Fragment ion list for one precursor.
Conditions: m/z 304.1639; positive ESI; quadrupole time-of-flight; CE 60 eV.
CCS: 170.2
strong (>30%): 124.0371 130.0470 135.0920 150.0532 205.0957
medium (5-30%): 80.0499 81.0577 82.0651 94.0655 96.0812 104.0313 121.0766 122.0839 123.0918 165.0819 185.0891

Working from [M+H]+: M = 304.1639 - 1.0073 = 303.1566 Da.
With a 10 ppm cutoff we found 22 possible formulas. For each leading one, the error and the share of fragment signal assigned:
C10H22N7O2P -2.1 ppm, 71%
C14H20F3N3O +2.6 ppm, 100%
C12H17N9O +3.4 ppm, 95%
C12H25N5S2 +4.9 ppm, 87%
C11H21N5O5 +7.8 ppm, 87%
m/z 165.0819 -> C9H10FN2+ (from C14H20F3N3O); no match within C12H17N9O.
The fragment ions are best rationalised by C14H20F3N3O (delta +2.6 ppm, RDBE 5).
Here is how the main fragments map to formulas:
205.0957 C9H12F3N2+, loss of C5H9NO
135.0920 C8H11N2+, loss of C6H10F3NO
122.0839 C7H10N2+, loss of C7H11F3NO
81.0577 C5H7N+, loss of C9H14F3N2O
80.0499 C5H6N+, loss of C9H15F3N2O
Candidate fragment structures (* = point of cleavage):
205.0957 *C(C)c1c(C)nn(CC(F)(F)F)c1C
135.0920 *Cn1nc(C)c(C(*)C)c1C
122.0839 *C(C)c1c(C)nn(*)c1C
We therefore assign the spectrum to n1c(C)c(C(C)C(=O)NC(C)C=C)c(C)n1CC(F)(F)F, a compound of formula C14H20F3N3O.
